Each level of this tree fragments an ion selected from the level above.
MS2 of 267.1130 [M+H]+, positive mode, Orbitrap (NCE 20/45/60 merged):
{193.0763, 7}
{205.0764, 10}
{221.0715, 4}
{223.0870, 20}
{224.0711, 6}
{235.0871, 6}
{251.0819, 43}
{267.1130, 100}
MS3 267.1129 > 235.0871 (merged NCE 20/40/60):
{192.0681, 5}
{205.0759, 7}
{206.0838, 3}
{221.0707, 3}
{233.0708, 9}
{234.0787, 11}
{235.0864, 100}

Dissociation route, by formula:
C16H15N2O2+ -(CH4O)-> C15H11N2O+
{"formula": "C16H14N2O2", "class": "Benzenoids / Benzene and substituted derivatives", "smiles": "COc1ccc(C=C(C#N)c2cccnc2)cc1OC"}
